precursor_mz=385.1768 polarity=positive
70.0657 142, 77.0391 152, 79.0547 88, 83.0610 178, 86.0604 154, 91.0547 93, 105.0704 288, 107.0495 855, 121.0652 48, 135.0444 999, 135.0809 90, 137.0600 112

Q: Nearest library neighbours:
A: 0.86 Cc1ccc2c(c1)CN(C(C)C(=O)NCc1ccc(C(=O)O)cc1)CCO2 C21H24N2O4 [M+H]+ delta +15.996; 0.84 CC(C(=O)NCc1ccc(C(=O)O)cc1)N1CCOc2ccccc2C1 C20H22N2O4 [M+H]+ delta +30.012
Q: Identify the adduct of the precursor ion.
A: [M+H]+
Q: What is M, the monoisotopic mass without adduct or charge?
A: 384.1685
Q: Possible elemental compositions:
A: C24H23F3O (-1.5 ppm), C21H24N2O5 (+2.6 ppm), C19H30ClN2O2P (-9.9 ppm); 90 CHNOPSFCl formulas within 10 ppm
Q: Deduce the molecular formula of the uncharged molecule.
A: C21H24N2O5
Q: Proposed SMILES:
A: COc1ccc2c(c1)OCCN(C(C)C(=O)NCc1ccc(C(=O)O)cc1)C2
Q: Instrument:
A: Bruker timsTOF Pro 2
Q: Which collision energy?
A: 60 eV
Q: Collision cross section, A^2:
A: 196.9
